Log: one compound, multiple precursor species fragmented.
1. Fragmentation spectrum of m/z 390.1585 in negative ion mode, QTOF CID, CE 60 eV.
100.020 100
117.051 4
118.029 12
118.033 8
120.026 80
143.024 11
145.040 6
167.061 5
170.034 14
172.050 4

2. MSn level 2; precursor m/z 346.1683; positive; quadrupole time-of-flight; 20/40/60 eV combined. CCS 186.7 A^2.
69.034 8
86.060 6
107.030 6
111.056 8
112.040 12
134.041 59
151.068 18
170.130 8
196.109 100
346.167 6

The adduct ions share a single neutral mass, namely 345.1603 from 390.1585 as [M+HCOO]-, 345.1610 from 346.1683 as [M+H]+.
1. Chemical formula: C17H20FN5O2
2. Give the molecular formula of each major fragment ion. from the [M+H]+ precursor, 196.109 C9H14N3O2+; 170.130 C8H16N3O+; 151.068 C8H8FN2+; 134.041 C8H5FN+; 69.034 C4H5O+
3. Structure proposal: c1c(C#N)ccc(CNC(=O)NCCCc2nc(C(C)C)no2)c1F
